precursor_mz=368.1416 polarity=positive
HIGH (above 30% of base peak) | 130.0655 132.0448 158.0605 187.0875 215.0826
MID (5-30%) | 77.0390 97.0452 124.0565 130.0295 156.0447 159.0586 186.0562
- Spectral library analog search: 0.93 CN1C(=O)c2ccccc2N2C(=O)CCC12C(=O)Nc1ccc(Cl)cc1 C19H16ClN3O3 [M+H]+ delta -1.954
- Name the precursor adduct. [M+H]+
- Formula: C20H18FN3O3
- What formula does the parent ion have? C20H19FN3O3+
- Can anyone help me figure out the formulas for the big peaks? 158.0605 C10H8NO+, 156.0447 C10H6NO+, 132.0448 C8H6NO+, 130.0655 C9H8N+, 77.0390 C6H5+
- Connectivity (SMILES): Cc1ccc(F)c(NC(=O)C23CCC(=O)N2c2ccccc2C(=O)N3C)c1
- MS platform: Bruker timsTOF Pro 2
- Which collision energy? 60 eV
- CCS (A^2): 183.1
